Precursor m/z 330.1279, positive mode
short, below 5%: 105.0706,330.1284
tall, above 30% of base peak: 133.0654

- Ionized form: [M+H]+
- Possible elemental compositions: C15H13F2N7 (+1.7 ppm), C17H19N3O2S (+2.5 ppm), C11H21F2N3O4S (-4.4 ppm), C14H20F5NS (-9.2 ppm); 56 CHNOPSFCl formulas within 10 ppm
- Suggest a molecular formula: C17H19N3O2S
- Major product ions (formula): 133.0654 C9H9O+
- Unsaturation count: 10
- What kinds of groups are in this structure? amide, benzene ring, piperazine, thiazole
- SMILES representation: CCc1ccc(C(=O)N2CCN(C(=O)c3cncs3)CC2)cc1
- Instrument: Bruker timsTOF Pro 2
- Energy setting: 20 eV
- CCS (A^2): 184.3
